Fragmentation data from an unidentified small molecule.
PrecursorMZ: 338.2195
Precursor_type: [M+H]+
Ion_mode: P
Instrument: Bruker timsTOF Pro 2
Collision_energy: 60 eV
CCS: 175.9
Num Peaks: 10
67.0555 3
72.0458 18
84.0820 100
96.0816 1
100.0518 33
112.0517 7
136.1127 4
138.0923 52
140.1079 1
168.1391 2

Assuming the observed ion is [M+H]+, M is 338.2195 - 1.0073 = 337.2122 Da.
Mass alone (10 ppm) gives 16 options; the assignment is C16H27N5O3, error +2.5 ppm, RDBE 6.
Assign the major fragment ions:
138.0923 C8H12NO+, loss of C8H16N4O2
112.0517 C4H6N3O+, loss of C12H22N2O2
100.0518 C3H6N3O+, loss of C13H22N2O2
84.0820 C5H10N+, loss of C11H18N4O3
72.0458 C3H6NO+, loss of C13H22N4O2
For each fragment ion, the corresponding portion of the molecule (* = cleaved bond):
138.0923 *CCC(=O)NC1CCCC1*
112.0517 *Cn1ncn(C)c1=O
100.0518 *n1ncn(C)c1=O
84.0820 *NC1CCCC1*
With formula C16H27N5O3, the structure that explains the spectrum is COC1CCN(C2CCCC2NC(=O)CCn2ncn(C)c2=O)C1.
